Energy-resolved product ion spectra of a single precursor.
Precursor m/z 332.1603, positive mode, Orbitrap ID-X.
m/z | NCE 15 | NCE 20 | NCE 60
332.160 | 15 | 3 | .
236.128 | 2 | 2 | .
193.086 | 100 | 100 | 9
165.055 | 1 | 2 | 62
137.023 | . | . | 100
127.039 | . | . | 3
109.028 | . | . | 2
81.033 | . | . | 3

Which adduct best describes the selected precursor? [M+H]+. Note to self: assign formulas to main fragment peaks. 193.086 C11H13O3+, 165.055 C9H9O3+. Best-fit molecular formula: C17H21N3O4. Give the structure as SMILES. CCOc1ccc(C(=O)NCCn2ncccc2=O)cc1OCC.
